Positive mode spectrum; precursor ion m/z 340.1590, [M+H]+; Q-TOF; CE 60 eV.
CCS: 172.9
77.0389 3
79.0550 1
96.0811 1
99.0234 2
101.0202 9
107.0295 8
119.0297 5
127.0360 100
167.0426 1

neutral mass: 339.1507
candidate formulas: C14H26FNO5S (+0.4 ppm), C15H19F2N5O2 (+3.1 ppm), C9H22ClN9O3 (-5.0 ppm), C12H26ClN5O2S (+6.3 ppm); 39 CHNOPSFCl formulas within 10 ppm
formula: C15H19F2N5O2
precursor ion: C15H20F2N5O2+
fragments: 127.0360 C7H5F2+, 107.0295 C7H4F+
diagnostic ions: 77.0389 = phenyl
groups: alcohol; methoxy; benzene ring; piperidine; aryl fluoride
smiles: COC1(CO)CCN(c2nnnn2Cc2cc(F)ccc2F)CC1
